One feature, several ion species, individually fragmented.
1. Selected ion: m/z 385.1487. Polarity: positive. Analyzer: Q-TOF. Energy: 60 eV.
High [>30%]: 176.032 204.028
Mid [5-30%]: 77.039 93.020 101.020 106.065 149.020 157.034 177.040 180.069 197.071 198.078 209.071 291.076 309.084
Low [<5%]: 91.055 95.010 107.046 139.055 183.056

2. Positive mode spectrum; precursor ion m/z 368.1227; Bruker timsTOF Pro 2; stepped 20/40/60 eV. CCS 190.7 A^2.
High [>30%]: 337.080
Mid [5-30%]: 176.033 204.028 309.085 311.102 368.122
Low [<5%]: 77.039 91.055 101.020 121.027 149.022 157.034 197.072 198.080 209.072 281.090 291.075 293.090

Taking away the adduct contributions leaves 367.1149 from 385.1487 as [M+NH4]+, 367.1154 from 368.1227 as [M+H]+.
1. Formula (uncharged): C17H16F3N3O3
2. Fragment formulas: from the [M+H]+ precursor, 337.080 C16H12F3N2O3+, 311.102 C15H14F3N2O2+, 309.085 C15H12F3N2O2+, 204.028 C8H5F3NO2+, 176.033 C7H5F3NO+
3. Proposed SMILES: c1(C(=O)Nc2cc(C(=O)NC)ccc2C)ccnc(OCC(F)(F)F)c1
